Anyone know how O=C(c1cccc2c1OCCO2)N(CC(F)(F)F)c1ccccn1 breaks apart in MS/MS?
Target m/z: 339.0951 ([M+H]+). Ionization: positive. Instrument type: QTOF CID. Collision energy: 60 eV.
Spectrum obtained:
77.040:22 79.020:5 79.056:12 91.019:4 107.014:100 107.050:21 119.014:4 121.029:6 135.045:12 137.024:13[C7H5O3+] 163.040:93[C9H7O3+] 188.031:2[C8H5F3NO+]
CCS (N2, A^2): 167.8
